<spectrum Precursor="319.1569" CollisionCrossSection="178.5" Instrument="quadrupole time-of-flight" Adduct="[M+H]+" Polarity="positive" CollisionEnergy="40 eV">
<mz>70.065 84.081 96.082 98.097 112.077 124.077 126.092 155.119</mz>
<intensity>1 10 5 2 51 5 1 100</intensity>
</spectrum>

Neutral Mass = 318.1492
Formula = C16H19FN4O2
Smiles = CNC(=O)C1CCCN(Cc2nc(-c3ccc(F)cc3)no2)C1
Name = 1-{[3-(4-fluorophenyl)-1,2,4-oxadiazol-5-yl]methyl}-N-methylpiperidine-3-carboxamide
